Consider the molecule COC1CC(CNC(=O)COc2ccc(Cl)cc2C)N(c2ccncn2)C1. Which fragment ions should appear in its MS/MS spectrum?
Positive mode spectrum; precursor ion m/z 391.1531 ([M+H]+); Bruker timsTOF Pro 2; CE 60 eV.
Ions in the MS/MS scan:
[80.038, 34] [C4H4N2+]
[80.050, 27] [C5H6N+]
[82.066, 34] [C5H8N+]
[96.056, 39] [C4H6N3+]
[108.056, 54] [C5H6N3+]
[109.064, 37] [C7H9O+]
[120.056, 67] [C6H6N3+]
[121.064, 21] [C8H9O+]
[132.057, 25]
[133.064, 90] [C9H9O+]
[138.067, 45] [C6H8N3O+]
[146.072, 48] [C8H8N3+]
[147.079, 34]
[148.088, 27]
[160.088, 100] [C9H10N3+]
[178.099, 39]
